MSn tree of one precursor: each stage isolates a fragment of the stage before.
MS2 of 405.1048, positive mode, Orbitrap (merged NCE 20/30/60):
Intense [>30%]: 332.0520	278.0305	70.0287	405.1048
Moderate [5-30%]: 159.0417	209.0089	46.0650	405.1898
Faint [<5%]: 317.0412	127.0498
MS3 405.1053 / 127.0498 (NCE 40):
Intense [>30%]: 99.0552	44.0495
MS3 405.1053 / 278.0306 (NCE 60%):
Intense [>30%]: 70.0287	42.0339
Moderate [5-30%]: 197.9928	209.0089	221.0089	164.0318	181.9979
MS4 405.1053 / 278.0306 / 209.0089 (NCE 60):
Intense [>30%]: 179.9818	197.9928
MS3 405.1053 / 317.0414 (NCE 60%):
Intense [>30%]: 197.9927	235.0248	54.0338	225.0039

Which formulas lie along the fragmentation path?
C15H17ClF3N6O2+, minus C3H8N2O gives C12H9ClF3N4O+
Question: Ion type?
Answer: [M+H]+
Question: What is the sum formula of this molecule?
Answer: C15H16ClF3N6O2
Question: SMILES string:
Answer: CN(C)C(=O)Cn1nc2n(c1=O)CCN(c1ncc(C(F)(F)F)cc1Cl)C2
